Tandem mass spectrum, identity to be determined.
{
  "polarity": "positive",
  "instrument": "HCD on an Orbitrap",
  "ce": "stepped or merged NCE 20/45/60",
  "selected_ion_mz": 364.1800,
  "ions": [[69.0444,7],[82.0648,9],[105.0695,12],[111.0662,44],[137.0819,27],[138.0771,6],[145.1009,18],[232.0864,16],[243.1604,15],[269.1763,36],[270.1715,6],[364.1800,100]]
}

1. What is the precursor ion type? [M+H]+
2. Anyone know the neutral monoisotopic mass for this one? 363.1729
3. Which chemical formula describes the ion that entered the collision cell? C17H26N5O2S+
4. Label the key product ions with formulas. 269.1763 C16H21N4+; 232.0864 C7H14N5O2S+; 145.1009 C11H13+; 137.0819 C6H9N4+; 111.0662 C4H7N4+
5. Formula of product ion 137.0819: C6H9N4+
6. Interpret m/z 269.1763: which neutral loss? CH5NO2S
7. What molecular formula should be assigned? C17H25N5O2S
8. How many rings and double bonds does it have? 8
9. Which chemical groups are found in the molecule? sulfonamide, benzene ring, pyrrolidine
10. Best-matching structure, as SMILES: Cc1ccc(C2CCN(c3nnc(C(C)NS(C)(=O)=O)n3C)C2)cc1
